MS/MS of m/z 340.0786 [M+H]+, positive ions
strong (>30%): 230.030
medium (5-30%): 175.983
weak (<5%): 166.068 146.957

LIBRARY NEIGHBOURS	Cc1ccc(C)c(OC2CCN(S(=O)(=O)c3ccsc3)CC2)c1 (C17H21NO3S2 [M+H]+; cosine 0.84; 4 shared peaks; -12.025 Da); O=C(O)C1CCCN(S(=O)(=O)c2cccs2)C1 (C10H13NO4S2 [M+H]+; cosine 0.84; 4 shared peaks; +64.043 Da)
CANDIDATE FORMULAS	C14H17N3O3S2 (+0.6 ppm), C14H12ClF2N5O (+4.4 ppm), C10H17ClF3NO6 (+4.9 ppm); 48 CHNOPSFCl formulas within 5 ppm
FORMULA	C14H17N3O3S2
PRECURSOR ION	C14H18N3O3S2+
FRAGMENTS	230.030 C9H12NO2S2+; 175.983 C5H6NO2S2+; 146.957 C4H3O2S2+
SMILES	O=S(=O)(c1cccs1)N1CCCC(Oc2ccc(C)nn2)C1
INSTRUMENT	Orbitrap ID-X
COLLISION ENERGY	NCE 20
